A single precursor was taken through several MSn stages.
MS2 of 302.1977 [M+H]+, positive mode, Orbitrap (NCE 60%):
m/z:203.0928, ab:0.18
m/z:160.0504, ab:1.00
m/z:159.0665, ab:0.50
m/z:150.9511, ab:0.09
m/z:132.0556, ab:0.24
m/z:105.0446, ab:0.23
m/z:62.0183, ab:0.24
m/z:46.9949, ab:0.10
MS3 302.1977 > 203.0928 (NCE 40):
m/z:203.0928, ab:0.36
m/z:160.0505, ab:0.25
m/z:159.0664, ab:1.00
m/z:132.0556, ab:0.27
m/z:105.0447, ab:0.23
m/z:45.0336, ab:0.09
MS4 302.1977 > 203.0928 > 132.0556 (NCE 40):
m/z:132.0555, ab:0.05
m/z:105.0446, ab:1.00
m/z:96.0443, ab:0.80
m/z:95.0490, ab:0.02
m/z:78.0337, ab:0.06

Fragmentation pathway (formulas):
C16H24N5O+ -(C6H13N)-> C10H11N4O+ -(C3H5NO)-> C7H6N3+
formula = C16H23N5O
smiles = CC1CCCN(CCNC(=O)c2c(N)nn3ccccc23)C1
